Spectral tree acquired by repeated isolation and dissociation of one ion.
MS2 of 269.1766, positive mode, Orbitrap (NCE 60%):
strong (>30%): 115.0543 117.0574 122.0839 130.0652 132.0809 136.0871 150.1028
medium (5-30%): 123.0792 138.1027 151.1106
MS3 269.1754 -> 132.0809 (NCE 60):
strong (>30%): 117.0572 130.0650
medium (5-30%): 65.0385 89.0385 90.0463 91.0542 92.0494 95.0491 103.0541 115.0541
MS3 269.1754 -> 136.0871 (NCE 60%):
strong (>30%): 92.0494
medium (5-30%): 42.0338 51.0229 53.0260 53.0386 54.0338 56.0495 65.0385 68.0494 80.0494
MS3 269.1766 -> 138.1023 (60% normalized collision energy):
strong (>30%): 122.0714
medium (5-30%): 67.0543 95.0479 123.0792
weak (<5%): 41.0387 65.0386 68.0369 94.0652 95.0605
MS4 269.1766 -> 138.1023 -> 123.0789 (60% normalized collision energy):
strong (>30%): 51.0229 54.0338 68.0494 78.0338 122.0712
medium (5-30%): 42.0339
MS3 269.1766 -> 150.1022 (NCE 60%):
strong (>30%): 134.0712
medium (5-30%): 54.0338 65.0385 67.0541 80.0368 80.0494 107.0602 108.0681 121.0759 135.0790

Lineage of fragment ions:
C16H21N4+ -(C7H11N3)-> C9H10N+
C16H21N4+ -(C9H11N)-> C7H10N3+
C16H21N4+ -(C9H9N)-> C7H12N3+ -(CH3)-> C6H9N3+
C16H21N4+ -(C8H9N)-> C8H12N3+
1. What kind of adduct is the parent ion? [M+H]+
2. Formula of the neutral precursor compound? C16H20N4
3. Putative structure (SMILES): CC(C)c1cc(N2CCCC2c2cccnc2)ncn1
